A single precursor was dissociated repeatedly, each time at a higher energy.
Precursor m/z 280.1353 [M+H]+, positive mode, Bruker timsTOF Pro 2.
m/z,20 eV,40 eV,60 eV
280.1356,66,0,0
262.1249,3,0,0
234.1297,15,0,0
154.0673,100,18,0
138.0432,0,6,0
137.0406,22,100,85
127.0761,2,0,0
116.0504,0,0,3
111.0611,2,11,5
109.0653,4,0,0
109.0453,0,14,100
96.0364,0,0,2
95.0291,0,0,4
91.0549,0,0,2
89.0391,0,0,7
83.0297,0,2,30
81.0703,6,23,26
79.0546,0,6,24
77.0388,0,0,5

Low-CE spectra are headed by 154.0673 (C8H9FNO+); high-CE spectra are headed by 109.0453 (C7H6F+).
- Annotate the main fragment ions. 234.1297 C14H17FNO+; 154.0673 C8H9FNO+; 137.0406 C8H6FO+; 111.0611 C7H8F+; 109.0453 C7H6F+; 81.0703 C6H9+; 79.0546 C6H7+
- From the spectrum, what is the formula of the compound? C15H18FNO3
- Identify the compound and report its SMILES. Cc1ccc(C(=O)NC2CCC(C(=O)O)CC2)c(F)c1
